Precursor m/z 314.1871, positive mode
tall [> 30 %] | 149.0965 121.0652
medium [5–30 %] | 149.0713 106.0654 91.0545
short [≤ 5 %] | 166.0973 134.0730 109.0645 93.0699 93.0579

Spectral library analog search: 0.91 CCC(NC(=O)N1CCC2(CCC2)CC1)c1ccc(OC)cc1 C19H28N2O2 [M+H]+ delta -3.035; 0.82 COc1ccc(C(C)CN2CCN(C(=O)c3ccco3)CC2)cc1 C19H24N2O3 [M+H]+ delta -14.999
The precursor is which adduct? [M+H]+
Candidate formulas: C18H23N3O2 (+2.5 ppm), C15H27N3O2S (-8.2 ppm), C13H21F2N7 (-9.0 ppm); 25 CHNOPSFCl formulas within 10 ppm
What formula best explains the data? C18H23N3O2
Which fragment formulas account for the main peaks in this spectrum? 149.0965 C10H13O+, 106.0654 C7H8N+, 91.0545 C7H7+
Which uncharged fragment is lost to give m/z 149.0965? C8H11N3O
Anyone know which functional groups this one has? methoxy, urea, benzene ring, pyridine
Structure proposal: COc1ccccc1C(C)(C)NC(=O)NCCc1cccnc1
Which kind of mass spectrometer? Bruker timsTOF Pro 2
CE: 40 eV
Collision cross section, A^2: 165.9
